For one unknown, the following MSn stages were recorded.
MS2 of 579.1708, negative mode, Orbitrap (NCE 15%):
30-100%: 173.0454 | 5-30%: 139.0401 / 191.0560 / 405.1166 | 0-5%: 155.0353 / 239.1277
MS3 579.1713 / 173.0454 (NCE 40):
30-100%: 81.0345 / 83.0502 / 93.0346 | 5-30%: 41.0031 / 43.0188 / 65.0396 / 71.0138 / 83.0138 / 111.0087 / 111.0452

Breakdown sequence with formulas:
C27H31O14-, minus C20H22O9 gives C7H9O5-
{"adduct": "[M-H]-", "formula": "C27H32O14", "smiles": "O=C(OCC1OC(Oc2ccc(O)cc2COC(=O)C2(O)C(O)CCC(O)C2O)C(O)C(O)C1O)c1ccccc1"}
